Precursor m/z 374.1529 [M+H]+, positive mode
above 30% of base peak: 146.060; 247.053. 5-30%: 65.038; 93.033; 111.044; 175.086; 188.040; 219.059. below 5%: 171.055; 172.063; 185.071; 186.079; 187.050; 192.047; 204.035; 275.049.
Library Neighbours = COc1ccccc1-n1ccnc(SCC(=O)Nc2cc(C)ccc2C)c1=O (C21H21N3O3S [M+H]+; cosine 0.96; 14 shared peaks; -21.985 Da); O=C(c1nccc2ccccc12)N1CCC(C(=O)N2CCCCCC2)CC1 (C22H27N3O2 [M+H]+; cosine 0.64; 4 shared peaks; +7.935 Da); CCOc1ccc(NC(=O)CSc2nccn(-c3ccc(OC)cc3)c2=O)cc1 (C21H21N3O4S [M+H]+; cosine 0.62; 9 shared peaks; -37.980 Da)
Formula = C19H23N3O3S
Precursor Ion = C19H24N3O3S+
Smiles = COc1ccccc1-n1ccnc(SCC(=O)NC2CCCCC2)c1=O
Instrument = Orbitrap ID-X
Collision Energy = NCE 60
